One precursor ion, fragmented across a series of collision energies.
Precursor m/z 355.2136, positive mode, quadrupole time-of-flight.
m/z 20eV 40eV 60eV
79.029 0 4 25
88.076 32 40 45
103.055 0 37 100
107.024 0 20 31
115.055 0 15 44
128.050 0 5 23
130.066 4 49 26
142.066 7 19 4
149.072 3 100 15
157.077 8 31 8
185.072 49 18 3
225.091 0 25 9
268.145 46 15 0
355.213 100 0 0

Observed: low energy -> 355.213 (C20H27N4O2+) base peak; high energy -> 103.055 (C8H7+) base peak.
ADDUCT: [M+H]+
FRAGMENTS: 268.145 C16H18N3O+, 157.077 C10H9N2+, 149.072 C8H9N2O+, 142.066 C10H8N+, 130.066 C9H8N+, 128.050 C9H6N+, 115.055 C9H7+, 107.024 C5H3N2O+
FORMULA: C20H26N4O2
SMILES: CC(C)Cc1nc(C#N)c(NCC(c2ccccc2)N2CCOCC2)o1
